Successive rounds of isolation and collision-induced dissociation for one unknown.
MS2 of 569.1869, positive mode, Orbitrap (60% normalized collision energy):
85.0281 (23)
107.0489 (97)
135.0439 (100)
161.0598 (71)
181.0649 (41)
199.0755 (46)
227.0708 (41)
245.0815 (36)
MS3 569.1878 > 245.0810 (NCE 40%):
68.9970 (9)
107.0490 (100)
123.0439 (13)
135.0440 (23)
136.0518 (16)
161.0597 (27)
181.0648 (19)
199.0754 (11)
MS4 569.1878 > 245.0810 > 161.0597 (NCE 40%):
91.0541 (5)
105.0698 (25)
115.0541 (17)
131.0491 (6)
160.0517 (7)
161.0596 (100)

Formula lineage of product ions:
C26H33O14+ -(C12H20O10)-> C14H13O4+ -(C4H4O2)-> C10H9O2+
adduct	[M+H]+
formula	C26H32O14
smiles	OCC1OC(Oc2cc(O)cc(C=Cc3ccc(OC4OC(CO)C(O)C(O)C4O)cc3O)c2)C(O)C(O)C1O
name	Mulberroside A
main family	Moraceae
